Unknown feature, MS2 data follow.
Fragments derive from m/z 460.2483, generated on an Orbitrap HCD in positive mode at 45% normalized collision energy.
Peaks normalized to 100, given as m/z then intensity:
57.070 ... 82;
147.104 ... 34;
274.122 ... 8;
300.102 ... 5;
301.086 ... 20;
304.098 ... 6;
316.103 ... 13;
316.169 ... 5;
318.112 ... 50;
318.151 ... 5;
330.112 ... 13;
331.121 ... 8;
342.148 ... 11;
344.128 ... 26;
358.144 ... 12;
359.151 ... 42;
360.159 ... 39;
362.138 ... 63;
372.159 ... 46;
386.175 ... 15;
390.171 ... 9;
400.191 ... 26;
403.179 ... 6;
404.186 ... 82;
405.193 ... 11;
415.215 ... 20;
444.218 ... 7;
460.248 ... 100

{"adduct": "[M+H]+", "formula": "C29H33NO4", "smiles": "CC(C)(C)c1cc(-c2cc(-c3ccc(C(=O)O)cc3)ccc2OCCO)ccc1N1CCCC1", "name": "Trifarotene"}
